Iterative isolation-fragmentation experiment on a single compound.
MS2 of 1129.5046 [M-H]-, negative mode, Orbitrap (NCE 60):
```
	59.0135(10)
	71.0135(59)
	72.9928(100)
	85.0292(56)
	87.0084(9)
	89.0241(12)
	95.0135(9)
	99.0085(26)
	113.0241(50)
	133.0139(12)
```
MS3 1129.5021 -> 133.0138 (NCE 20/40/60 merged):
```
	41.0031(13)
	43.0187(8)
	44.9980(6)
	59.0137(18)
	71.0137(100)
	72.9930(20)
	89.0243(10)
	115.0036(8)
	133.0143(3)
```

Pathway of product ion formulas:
C54H81O25- -(C50H76O20)-> C4H5O5-
1. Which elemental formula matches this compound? C54H82O25
2. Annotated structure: CC1OC(OC2C(OC3C(OC4C(OC5CCC6(C)C(CCC7(C)C6CC=C6C8CC(C)(C(=O)O)CCC8(C)CCC67C)C5(C)C)OC(C(=O)O)C(O)C4O)OC(C(=O)O)C(O)C3O)OC(C(=O)O)C(O)C2O)C(O)C(O)C1O
